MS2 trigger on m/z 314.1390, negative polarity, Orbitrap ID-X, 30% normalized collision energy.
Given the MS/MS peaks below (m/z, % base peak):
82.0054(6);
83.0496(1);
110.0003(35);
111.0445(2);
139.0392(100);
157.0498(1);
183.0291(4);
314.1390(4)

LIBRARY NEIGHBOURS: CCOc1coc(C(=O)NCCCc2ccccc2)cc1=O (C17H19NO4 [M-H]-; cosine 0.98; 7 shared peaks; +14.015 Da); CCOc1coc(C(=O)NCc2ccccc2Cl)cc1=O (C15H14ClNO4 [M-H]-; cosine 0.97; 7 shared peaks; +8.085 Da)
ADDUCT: [M-H]-
FORMULA: C18H21NO4
PRECURSOR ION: C18H20NO4-
FRAGMENTS: 139.0392 C7H7O3-; 110.0003 C5H2O3-; 82.0054 C4H2O2-
SMILES: CCCCc1ccc(NC(=O)c2cc(=O)c(OCC)co2)cc1
NAME: N-(4-butylphenyl)-5-ethoxy-4-oxo-4H-pyran-2-carboxamide
